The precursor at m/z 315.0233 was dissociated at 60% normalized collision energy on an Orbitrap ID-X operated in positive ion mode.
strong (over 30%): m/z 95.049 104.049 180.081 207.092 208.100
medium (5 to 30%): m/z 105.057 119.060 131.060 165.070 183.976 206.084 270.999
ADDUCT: [M+H]+
NEUTRAL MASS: 314.0167
FORMULA: C14H11BrN4
RDBE: 11
GROUPS: benzene ring; aryl bromide
SMILES: Nc1c(-c2ccc(Br)cc2)nnn1-c1ccccc1
